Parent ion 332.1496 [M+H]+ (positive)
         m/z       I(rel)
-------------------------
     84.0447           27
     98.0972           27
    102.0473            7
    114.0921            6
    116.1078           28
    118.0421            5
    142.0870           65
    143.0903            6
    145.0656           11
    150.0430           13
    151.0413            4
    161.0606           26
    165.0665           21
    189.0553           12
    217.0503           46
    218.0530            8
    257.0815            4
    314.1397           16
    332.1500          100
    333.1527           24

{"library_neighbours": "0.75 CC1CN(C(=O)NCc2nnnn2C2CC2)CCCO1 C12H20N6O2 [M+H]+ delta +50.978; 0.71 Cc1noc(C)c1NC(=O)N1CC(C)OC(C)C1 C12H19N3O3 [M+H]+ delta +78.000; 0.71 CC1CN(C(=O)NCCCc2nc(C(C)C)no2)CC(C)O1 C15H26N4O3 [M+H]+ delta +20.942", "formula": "C18H21NO5", "fragments": "217.0503 C12H9O4+; 142.0870 C7H12NO2+; 116.1078 C6H14NO+; 98.0972 C6H12N+; 84.0447 C4H6NO+", "smiles": "COc1ccc2c(CC(=O)N3CC(C)OC(C)C3)cc(=O)oc2c1", "instrument": "Bruker timsTOF Pro 2", "collision_energy": "20/40/60 eV combined", "ccs": "183.7"}
